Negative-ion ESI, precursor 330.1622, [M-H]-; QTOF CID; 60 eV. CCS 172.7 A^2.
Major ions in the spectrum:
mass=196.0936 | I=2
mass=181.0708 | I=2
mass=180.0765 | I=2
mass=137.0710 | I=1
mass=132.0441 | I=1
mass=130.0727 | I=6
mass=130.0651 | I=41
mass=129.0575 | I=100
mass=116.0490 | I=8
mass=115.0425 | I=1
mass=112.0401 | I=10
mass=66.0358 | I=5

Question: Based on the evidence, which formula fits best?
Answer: C18H22FN3O2
Question: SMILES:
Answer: O=C(C1CC(F)CN1Cc1cccc2[nH]ccc12)N1CCOCC1
